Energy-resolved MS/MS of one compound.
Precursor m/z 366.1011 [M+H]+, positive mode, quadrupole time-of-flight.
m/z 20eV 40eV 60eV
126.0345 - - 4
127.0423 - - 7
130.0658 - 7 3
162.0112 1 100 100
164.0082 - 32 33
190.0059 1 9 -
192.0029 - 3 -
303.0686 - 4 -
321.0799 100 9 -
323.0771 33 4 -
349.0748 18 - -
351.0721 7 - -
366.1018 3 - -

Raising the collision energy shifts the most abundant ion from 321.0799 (C19H14ClN2O+) to 162.0112 (C9H5ClN+).
{"fragments": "349.0748 C20H14ClN2O2+, 321.0799 C19H14ClN2O+, 162.0112 C9H5ClN+", "formula": "C20H16ClN3O2", "smiles": "NC(=O)C1Cc2ccccc2CN1C(=O)c1ccc2ccc(Cl)cc2n1"}
